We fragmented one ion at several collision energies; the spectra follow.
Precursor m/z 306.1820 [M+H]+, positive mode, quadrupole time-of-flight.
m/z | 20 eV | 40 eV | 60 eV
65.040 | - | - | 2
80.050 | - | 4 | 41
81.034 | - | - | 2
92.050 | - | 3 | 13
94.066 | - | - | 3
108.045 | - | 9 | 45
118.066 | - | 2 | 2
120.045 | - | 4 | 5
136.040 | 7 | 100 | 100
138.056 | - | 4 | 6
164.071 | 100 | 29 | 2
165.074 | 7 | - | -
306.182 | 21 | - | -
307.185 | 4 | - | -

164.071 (C9H10NO2+) rules the low-energy spectrum, and 136.040 (C7H6NO2+) rules the high-energy one.
What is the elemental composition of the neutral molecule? C16H23N3O3
Report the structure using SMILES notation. CCOc1nc(C)ccc1C(=O)N1CC2OCCN(C)C2C1
